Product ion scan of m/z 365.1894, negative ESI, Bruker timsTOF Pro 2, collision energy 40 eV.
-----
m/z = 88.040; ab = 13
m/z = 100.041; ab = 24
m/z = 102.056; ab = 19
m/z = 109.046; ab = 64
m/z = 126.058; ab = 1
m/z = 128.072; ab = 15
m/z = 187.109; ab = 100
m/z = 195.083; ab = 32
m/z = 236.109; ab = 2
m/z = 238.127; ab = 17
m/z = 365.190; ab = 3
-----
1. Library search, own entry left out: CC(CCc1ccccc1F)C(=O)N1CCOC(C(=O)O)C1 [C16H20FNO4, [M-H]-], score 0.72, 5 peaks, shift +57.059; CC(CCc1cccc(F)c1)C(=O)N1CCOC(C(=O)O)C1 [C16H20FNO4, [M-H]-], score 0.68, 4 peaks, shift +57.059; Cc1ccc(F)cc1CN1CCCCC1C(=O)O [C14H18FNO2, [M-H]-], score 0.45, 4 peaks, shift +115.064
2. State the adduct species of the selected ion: [M-H]-
3. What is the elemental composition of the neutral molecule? C19H27FN2O4
4. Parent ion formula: C19H26FN2O4-
5. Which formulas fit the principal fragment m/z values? 238.127 C13H17FNO2-, 187.109 C8H15N2O3-, 109.046 C7H6F-, 102.056 C4H8NO2-, 100.041 C4H6NO2-
6. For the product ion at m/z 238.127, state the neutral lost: C6H9NO2
7. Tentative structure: CC(CC(=O)N1CCOC(CN(C)CC(=O)O)C1)Cc1cccc(F)c1
